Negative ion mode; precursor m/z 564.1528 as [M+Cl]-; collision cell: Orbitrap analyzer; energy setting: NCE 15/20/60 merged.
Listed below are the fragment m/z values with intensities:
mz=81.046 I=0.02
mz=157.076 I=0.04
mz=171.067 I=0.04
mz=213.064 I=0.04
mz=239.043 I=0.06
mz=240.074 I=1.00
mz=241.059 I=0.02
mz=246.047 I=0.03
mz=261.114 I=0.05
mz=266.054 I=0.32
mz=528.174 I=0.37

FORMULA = C28H22F3N7O
PRECURSOR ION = C28H22ClF3N7O-
CLASS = Benzenoids > Benzene and substituted derivatives > Anilides
GROUPS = amide; aniline nitrogen; benzene ring; pyridine; imidazole; pyrimidine; trifluoromethyl
SMILES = Cc1cn(-c2cc(NC(=O)c3ccc(C)c(Nc4nccc(-c5cccnc5)n4)c3)cc(C(F)(F)F)c2)cn1
NAME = Nilotinib
